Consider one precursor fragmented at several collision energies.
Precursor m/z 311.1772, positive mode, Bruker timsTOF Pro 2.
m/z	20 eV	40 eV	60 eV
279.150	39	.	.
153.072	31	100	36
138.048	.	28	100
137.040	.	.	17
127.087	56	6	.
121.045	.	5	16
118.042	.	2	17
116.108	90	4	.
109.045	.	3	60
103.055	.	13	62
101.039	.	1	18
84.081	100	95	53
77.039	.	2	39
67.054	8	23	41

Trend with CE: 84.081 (C5H10N+) dominant early, 138.048 (C8H7FO+) dominant late.
adduct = [M+H]+
fragments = 279.150 C15H20FN2O2+, 153.072 C9H10FO+, 138.048 C8H7FO+, 137.040 C8H6FO+, 127.087 C6H11N2O+, 121.045 C8H6F+, 116.108 C6H14NO+, 109.045 C7H6F+
formula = C16H23FN2O3
smiles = COc1cc(C(C)NC(=O)NCC2(OC)CCC2)ccc1F
